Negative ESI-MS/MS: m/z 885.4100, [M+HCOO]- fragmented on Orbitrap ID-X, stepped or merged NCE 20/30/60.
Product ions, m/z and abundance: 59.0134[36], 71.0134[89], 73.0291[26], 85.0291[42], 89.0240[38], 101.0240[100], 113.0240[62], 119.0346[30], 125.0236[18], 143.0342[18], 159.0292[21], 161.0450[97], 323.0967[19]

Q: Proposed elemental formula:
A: C42H64O17
Q: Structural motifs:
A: lactone; ketone; alcohol; methoxy; glycoside
Q: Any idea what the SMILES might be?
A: COC1CC(OC2CCC3(C)C(CCC45CCC(C6=CC(=O)OC6)C(C)(CCC43)C5=O)C2)OC(C)C1OC1OC(COC2OC(CO)C(O)C(O)C2O)C(O)C(O)C1O
Q: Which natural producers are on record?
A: Nerium oleander
